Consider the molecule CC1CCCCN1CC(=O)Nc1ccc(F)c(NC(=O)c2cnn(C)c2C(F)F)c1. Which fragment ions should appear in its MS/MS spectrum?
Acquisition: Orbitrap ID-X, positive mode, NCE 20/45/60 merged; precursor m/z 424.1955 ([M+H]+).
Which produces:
peaks <- data.frame(mz = c(112.1119, 424.1953, 44.0495, 55.0543, 84.0808, 83.0855),
  abundance = c(100, 26, 11, 6, 3, 2),
  annotation = c("C7H14N+", "C20H25F3N5O2+", "C2H6N+", "C4H7+", "C5H10N+", "C6H11+"))
